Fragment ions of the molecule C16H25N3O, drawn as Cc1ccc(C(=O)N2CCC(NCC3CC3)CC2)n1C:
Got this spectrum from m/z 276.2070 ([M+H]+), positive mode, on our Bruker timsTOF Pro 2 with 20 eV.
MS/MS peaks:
mz=108.0813 int=24 C7H10N+ / mz=122.0606 int=1000 C7H8NO+ / mz=127.0872 int=101 C6H11N2O+ / mz=139.0874 int=35 C7H11N2O+ / mz=181.1341 int=178 C10H17N2O+ /
mz=233.2019 int=167 / mz=276.2075 int=203 C16H26N3O+
